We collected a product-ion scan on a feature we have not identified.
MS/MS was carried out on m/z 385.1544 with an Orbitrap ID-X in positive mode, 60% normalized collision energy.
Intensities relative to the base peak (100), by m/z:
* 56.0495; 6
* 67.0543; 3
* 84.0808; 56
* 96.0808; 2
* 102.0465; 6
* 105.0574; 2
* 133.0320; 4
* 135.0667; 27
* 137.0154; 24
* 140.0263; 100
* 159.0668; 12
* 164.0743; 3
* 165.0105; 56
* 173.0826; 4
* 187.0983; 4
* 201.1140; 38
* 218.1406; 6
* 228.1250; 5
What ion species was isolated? [M+H]+
What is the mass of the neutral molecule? 384.1465
Elemental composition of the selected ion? C19H22ClN6O+
Peak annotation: 228.1250 C12H14N5+, 218.1406 C11H16N5+, 201.1140 C11H13N4+, 159.0668 C8H7N4+, 140.0263 C7H7ClN+, 135.0667 C6H7N4+, 84.0808 C5H10N+, 56.0495 C3H6N+
Looking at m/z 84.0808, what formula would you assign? C5H10N+
Which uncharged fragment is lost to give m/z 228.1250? C7H8ClNO
Peaks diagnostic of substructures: 84.0808 = tetrahydropyridinium (piperidine type)
Determine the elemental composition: C19H21ClN6O
Sum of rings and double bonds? 12
Groups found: amide; aniline nitrogen; benzene ring; piperidine; pyrimidine; aryl chloride
Compound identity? BTK IN-1
Output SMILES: O=C(CNc1cccc(Cl)c1)NC1CCCN(c2ncnc3[nH]ccc23)C1
